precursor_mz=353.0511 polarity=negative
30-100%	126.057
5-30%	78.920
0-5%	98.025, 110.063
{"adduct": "[M-H]-", "formula": "C15H19BrN2O3", "precursor_ion": "C15H18BrN2O3-", "fragments": "126.057 C6H8NO2-; 110.063 C6H8NO-; 78.920 Br-", "rdbe": "7", "smiles": "CN(Cc1ccccc1Br)C(=O)CN1CCCC1C(=O)O", "instrument": "Bruker timsTOF Pro 2", "collision_energy": "40 eV", "ccs": "175.0"}
